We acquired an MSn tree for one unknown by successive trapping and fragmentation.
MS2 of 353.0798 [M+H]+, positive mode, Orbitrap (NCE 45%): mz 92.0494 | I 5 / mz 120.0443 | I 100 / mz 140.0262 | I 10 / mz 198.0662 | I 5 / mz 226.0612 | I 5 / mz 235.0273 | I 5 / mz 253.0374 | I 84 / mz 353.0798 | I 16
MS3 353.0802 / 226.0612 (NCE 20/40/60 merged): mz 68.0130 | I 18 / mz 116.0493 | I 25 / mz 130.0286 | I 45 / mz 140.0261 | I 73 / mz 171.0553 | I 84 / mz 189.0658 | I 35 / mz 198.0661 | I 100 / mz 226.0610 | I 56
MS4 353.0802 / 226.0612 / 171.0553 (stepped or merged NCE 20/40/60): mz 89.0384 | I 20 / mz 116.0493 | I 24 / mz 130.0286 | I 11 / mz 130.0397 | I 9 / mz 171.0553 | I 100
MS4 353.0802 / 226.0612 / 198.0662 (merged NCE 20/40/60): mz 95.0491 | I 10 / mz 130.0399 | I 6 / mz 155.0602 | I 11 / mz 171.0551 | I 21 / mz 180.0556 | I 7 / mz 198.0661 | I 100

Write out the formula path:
C18H14ClN4O2+, minus C6H6ClN gives C12H8N3O2+, minus C2HNO gives C10H7N2O+
C18H14ClN4O2+, minus C6H6ClN gives C12H8N3O2+, minus CO gives C11H8N3O+
formula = C18H13ClN4O2
smiles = NC1=C(c2nc(=O)c3ccccc3[nH]2)C(=O)CN1c1ccc(Cl)cc1
